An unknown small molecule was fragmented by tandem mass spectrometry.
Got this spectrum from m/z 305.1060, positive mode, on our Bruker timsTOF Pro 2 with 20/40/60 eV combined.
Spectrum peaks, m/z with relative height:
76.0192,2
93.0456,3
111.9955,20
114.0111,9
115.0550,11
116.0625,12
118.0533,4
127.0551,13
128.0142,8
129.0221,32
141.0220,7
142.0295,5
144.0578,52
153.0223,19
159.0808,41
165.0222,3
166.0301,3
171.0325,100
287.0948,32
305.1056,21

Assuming [M+H]+, subtracting the adduct gives 305.1060 - 1.0073 = 304.0987 Da for the neutral.
Mass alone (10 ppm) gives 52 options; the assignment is C16H17ClN2O2, error +2.9 ppm, RDBE 9.
Fragment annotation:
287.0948 C16H16ClN2O+, loss of water (H2O)
171.0325 C7H8ClN2O+, loss of C9H10O
159.0808 C11H11O+, loss of C5H7ClN2O
153.0223 C7H6ClN2+, loss of C9H12O2
129.0221 C5H6ClN2+, loss of C11H12O2
127.0551 C10H7+, loss of C6H11ClN2O2
111.9955 C5H3ClN+, loss of C11H15NO2
Parts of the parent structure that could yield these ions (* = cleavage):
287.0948 *C1CC(c2cccc(OC)c2)N(c2ncccc2Cl)C1
171.0325 *C(O)CN(*)c1ncccc1Cl
129.0221 *N(*)c1ncccc1Cl
111.9955 *c1ncccc1Cl
This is 1-(3-chloropyridin-2-yl)-5-(3-methoxyphenyl)pyrrolidin-3-ol (C16H17ClN2O2): COc1cccc(C2CC(O)CN2c2ncccc2Cl)c1
